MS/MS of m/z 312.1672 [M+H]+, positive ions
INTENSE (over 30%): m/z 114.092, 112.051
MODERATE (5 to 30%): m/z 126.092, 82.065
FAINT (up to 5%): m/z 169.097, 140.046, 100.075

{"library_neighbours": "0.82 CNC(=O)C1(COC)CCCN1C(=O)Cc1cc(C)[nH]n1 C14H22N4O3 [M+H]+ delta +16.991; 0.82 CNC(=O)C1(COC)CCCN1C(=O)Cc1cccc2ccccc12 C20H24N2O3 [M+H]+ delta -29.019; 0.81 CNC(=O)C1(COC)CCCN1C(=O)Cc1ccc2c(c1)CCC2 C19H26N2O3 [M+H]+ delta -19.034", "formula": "C13H21N5O4", "fragments": "126.092 C7H12NO+, 114.092 C6H12NO+, 112.051 C4H6N3O+, 100.075 C5H10NO+, 82.065 C5H8N+", "groups": "amide, methoxy, pyrrolidine", "smiles": "CNC(=O)C1(COC)CCCN1C(=O)Cn1ncn(C)c1=O", "instrument": "Bruker timsTOF Pro 2", "collision_energy": "40 eV", "ccs": "165.7"}
